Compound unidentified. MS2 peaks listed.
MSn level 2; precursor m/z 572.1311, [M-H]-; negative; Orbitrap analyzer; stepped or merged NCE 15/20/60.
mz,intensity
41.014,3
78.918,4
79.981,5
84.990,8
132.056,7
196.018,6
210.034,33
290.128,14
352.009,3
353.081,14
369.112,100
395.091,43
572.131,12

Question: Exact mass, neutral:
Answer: 573.1406
Question: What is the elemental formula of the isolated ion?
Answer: C25H21F3N7O4S-
Question: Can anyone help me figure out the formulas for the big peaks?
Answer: 132.056 C7H6N3-, 84.990 CF3O-, 79.981 H2NO2S-
Question: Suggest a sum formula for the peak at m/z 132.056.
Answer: C7H6N3-
Question: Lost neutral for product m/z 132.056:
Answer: C18H15F3N4O4S
Question: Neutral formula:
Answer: C25H22F3N7O4S
Question: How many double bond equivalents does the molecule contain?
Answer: 17
Question: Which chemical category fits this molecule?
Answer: Organic nitrogen compounds > Organonitrogen compounds > Amines
Question: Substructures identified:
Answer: aniline nitrogen; sulfonamide; urea; benzene ring; pyrimidine; trifluoromethyl
Question: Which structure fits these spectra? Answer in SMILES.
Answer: CN(c1ccc(NC(=O)Nc2ccc(OC(F)(F)F)cc2)cc1)c1ccnc(Nc2cccc(S(N)(=O)=O)c2)n1
